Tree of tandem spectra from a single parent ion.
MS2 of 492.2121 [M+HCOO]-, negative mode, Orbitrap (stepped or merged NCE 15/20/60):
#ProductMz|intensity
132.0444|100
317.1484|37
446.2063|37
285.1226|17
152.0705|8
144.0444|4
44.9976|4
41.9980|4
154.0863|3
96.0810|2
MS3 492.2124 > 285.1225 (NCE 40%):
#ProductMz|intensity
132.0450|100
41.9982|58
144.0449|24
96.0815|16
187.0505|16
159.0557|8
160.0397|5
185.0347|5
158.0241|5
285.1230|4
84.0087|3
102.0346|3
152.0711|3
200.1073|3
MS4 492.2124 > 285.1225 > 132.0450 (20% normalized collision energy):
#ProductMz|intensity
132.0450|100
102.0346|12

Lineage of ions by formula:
C27H30N3O6- -(C11H13NO3)-> C16H17N2O3- -(C8H11NO2)-> C8H6NO-
{"formula": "C26H29N3O4", "smiles": "COC(=O)C(Cc1c[nH]c2ccccc12)NC(=O)C(CC(C)C)N1Cc2ccccc2C1=O", "name": "EiM08-03966"}
